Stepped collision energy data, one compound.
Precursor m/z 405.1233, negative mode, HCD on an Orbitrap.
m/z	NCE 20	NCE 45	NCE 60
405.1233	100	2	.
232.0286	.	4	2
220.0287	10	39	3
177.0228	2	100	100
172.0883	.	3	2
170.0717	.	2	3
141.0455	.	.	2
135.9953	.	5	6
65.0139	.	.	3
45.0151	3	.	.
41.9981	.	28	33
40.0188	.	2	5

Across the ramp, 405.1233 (C21H18ClN6O-) is the base peak at the low end and 177.0228 (C9H6ClN2-) at the high end.
Adduct: [M-H]-
Fragments: 220.0287 C10H7ClN3O-, 177.0228 C9H6ClN2-, 41.9981 CNO-
Formula: C21H19ClN6O
Smiles: O=C(c1cc(-c2ccc(Cl)cc2)n[nH]1)N1CCCC(c2nnc3ccccn23)C1
